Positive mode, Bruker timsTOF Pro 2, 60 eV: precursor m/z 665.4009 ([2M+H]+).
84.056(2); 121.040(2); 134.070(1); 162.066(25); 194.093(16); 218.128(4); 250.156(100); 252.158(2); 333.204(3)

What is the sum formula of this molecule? C16H24N6O2
Substructure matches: methoxy, pyrrolidine
Structure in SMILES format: COC1CC(c2nncn2C)N(c2cncc(OCC(C)C)n2)C1
